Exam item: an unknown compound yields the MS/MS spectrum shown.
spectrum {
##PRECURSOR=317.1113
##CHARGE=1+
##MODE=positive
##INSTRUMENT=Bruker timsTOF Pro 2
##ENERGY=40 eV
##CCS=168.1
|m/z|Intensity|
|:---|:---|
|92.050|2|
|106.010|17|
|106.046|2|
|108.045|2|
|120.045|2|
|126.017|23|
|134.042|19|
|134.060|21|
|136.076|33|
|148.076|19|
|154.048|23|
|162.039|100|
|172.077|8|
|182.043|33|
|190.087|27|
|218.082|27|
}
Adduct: [M+H]+
Formula: C14H15F3N2O3
Groups: amide; benzene ring; trifluoromethyl
Smiles: O=C(CCC(=O)N1CCOc2ccccc21)NCC(F)(F)F
Name: 4-(3,4-dihydro-2H-1,4-benzoxazin-4-yl)-4-oxo-N-(2,2,2-trifluoroethyl)butanamide
